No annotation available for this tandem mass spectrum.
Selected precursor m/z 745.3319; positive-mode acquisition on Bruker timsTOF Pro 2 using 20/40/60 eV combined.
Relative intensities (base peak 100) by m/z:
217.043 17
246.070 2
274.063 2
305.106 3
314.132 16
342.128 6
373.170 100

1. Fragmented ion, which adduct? [2M+H]+
2. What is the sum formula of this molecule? C19H24N4O2S
3. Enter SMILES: C=C(C)CCN(CC(=O)NC)C(=O)c1cccc(-n2ccnc2SC)c1
